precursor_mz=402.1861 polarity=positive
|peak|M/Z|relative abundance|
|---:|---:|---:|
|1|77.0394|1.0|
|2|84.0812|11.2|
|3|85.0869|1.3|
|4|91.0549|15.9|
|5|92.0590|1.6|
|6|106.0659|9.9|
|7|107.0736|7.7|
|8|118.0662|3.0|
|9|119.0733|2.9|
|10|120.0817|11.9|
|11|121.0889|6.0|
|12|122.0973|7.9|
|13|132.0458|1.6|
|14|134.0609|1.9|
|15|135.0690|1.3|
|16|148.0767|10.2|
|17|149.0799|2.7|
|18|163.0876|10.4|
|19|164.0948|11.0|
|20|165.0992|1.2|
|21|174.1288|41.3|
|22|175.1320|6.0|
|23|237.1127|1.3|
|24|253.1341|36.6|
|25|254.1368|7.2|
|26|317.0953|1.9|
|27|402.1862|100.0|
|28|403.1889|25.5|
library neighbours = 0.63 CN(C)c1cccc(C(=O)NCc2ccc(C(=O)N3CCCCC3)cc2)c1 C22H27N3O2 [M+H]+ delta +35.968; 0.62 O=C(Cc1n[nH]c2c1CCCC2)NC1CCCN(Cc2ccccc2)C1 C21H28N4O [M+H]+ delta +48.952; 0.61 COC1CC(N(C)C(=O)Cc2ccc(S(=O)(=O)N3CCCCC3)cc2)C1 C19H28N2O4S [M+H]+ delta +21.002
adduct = [M+H]+
neutral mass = 401.1773
formula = C21H27N3O3S
smiles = CN(C)c1cccc(C(=O)NCc2ccc(S(=O)(=O)N3CCCCC3)cc2)c1
name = 3-(dimethylamino)-N-{[4-(piperidine-1-sulfonyl)phenyl]methyl}benzamide
instrument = Bruker timsTOF Pro 2
collision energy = 20/40/60 eV combined
ccs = 190.5
